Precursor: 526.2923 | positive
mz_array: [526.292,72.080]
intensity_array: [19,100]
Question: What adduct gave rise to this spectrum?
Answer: [M+H]+
Question: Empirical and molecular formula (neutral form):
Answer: C30H35N7O2
Question: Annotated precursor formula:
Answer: C30H36N7O2+
Question: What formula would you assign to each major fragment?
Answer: 72.080 C4H10N+
Question: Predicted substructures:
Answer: amide; methoxy; tertiary amine; aniline nitrogen; benzene ring; indole; pyrimidine
Question: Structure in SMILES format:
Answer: C=CC(=O)Nc1cc(Nc2nccc(-c3cn(C4CC4)c4ccccc34)n2)c(OC)cc1N(C)CCN(C)C
Question: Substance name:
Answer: Almonertinib
Question: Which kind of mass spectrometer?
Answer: Orbitrap ID-X
Question: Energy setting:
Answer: NCE 20
